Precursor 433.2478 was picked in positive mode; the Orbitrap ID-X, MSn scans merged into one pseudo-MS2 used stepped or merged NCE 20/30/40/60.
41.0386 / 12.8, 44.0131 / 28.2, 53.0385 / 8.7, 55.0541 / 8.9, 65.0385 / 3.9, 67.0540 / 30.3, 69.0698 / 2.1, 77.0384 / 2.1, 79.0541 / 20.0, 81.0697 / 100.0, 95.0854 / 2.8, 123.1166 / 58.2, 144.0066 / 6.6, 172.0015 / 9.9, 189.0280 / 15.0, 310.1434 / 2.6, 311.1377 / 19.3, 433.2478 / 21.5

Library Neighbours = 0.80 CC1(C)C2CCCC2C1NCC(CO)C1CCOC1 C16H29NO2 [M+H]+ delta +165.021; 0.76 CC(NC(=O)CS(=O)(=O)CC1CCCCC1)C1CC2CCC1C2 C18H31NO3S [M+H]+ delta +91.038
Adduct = [M+H]+
Neutral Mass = 432.2400
Candidate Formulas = C22H32F4N2O2 (+1.2 ppm), C25H34F2N2S (-1.3 ppm), C21H38Cl2N4O (-4.0 ppm), C24H33FN2O4 (-4.4 ppm), C15H29F5N8O (+4.8 ppm); 46 CHNOPSFCl formulas within 5 ppm
Formula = C22H32F4N2O2
Name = N,N'-bis[1-(bicyclo[2.2.1]hept-2-yl)ethyl]-2,2,3,3-tetrafluorobutanediamide
Smiles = CC(NC(=O)C(F)(F)C(F)(F)C(=O)NC(C)C1CC2CCC1C2)C1CC2CCC1C2
